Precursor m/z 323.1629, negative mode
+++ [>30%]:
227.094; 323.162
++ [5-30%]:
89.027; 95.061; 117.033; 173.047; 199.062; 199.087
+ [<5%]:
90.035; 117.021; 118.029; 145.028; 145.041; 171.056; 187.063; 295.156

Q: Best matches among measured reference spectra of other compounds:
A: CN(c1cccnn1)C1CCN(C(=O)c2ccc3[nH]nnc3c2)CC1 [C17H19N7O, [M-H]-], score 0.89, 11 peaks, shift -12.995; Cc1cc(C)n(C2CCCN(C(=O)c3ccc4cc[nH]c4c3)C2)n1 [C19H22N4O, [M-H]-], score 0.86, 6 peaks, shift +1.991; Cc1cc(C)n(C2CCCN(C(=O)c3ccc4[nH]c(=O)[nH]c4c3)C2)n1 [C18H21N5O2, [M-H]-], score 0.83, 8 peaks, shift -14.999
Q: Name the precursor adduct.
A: [M-H]-
Q: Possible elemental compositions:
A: C17H20N6O (+1.0 ppm), C14H21FN6O2 (-2.5 ppm), C16H30ClFOS (+3.7 ppm), C11H25ClN6O3 (+7.7 ppm), C14H30ClN2O2P (-9.8 ppm); 34 CHNOPSFCl formulas within 10 ppm
Q: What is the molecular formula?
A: C17H20N6O
Q: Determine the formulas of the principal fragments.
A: 227.094 C12H11N4O-, 199.062 C10H7N4O-, 173.047 C8H5N4O-, 145.041 C8H5N2O-, 95.061 C5H7N2-, 90.035 C6H4N-, 89.027 C6H3N-
Q: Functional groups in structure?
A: amide; benzene ring; piperidine; pyrazole
Q: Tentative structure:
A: Cc1cc(C)n(C2CCCN(C(=O)c3ccc4[nH]nnc4c3)C2)n1
Q: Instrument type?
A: Bruker timsTOF Pro 2
Q: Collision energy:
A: 40 eV
Q: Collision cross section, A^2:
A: 184.1
